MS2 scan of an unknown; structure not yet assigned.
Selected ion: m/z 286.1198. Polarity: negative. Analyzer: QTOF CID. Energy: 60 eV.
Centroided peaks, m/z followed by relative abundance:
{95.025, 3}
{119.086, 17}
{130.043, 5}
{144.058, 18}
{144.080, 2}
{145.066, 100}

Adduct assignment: [M-H]-. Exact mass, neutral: 287.1270. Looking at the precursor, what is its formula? C15H16N3O3-. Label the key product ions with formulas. 145.066 C10H9O-; 130.043 C7H4N3-; 119.086 C9H11-. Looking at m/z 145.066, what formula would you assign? C10H9O-. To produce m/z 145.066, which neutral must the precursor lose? C5H7N3O2. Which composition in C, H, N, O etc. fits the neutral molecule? C15H17N3O3. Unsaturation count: 9. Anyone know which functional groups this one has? carboxylic acid; amide; benzene ring; pyrazole. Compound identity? 2-{4-[2-(3,5-dimethylphenyl)acetamido]-1H-pyrazol-1-yl}acetic acid. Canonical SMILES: Cc1cc(C)cc(CC(=O)Nc2cnn(CC(=O)O)c2)c1.
